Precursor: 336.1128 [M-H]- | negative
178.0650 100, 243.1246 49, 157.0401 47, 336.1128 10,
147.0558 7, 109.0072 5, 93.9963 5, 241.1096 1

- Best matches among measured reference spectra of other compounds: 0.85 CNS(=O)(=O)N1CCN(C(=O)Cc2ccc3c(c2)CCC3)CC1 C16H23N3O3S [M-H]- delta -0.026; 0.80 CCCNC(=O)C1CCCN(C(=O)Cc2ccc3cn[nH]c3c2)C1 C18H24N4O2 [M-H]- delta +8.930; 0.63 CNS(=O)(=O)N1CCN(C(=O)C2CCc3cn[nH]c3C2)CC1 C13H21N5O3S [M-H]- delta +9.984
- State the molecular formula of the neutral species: C14H19N5O3S
- Formula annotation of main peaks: 243.1246 C13H15N4O-; 178.0650 C5H12N3O2S-; 109.0072 CH5N2O2S-; 93.9963 CH4NO2S-
- Moieties: amide; sulfonamide; pyridine; piperazine
- Structure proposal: c12ncccc1c(CC(=O)N1CCN(S(=O)(=O)NC)CC1)c[nH]2
- Instrument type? Orbitrap ID-X
- Energy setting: 30% (normalized)
